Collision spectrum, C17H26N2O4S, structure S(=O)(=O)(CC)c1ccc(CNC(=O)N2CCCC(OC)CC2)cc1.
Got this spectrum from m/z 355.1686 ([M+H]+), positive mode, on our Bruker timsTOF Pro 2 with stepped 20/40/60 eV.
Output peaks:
<peaks>
(79.055 3) "C6H7+";
(81.070 4) "C6H9+";
(96.081 5) "C6H10N+";
(98.097 18) "C6H12N+";
(102.055 40);
(107.049 6) "C7H7O+";
(124.076 5) "C7H10NO+";
(130.123 3) "C7H16NO+";
(156.102 100) "C8H14NO2+";
(323.143 14) "C16H23N2O3S+";
(355.167 11) "C17H27N2O4S+"
</peaks>
Collision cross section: 180.2
